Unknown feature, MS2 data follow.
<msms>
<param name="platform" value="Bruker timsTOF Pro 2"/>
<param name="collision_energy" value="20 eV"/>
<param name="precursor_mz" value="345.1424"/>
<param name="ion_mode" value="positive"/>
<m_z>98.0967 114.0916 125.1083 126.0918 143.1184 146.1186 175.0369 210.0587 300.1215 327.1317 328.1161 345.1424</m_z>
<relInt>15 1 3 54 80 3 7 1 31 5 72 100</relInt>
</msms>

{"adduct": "[M+H]+", "formula": "C16H19F3N2O3", "smiles": "CC1CCC(C(N)=O)CN1C(=O)Cc1ccc(OC(F)(F)F)cc1", "name": "6-methyl-1-{2-[4-(trifluoromethoxy)phenyl]acetyl}piperidine-3-carboxamide"}
